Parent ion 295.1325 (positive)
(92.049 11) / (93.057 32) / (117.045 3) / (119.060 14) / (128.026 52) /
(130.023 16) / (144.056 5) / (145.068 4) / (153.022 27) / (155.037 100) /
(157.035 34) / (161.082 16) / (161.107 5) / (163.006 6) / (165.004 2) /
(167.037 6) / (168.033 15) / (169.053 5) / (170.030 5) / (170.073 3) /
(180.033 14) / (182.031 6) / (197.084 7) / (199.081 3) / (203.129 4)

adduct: [M+H]+
neutral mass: 294.1247
candidate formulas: C14H19ClN4O (+1.6 ppm), C14H18F4O2 (+3.2 ppm), C13H23ClO5 (+6.2 ppm), C12H23O6P (+6.8 ppm); 35 CHNOPSFCl formulas within 10 ppm
formula: C14H19ClN4O
fragments: 155.037 C7H8ClN2+; 153.022 C7H6ClN2+; 128.026 C6H7ClN+
smiles: CCc1nc(CNc2cccc(Cl)c2NC(C)C)no1
instrument: Bruker timsTOF Pro 2
collision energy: 40 eV
ccs: 164.7
